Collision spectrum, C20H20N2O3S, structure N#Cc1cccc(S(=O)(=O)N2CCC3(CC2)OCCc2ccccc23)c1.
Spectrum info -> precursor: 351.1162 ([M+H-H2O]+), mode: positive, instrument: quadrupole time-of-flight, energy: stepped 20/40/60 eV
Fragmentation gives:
**over 30%** 102.0346, 128.0625, 129.0705, 157.1018
**5 to 30%** 115.0549, 141.0703, 142.0781, 155.0861
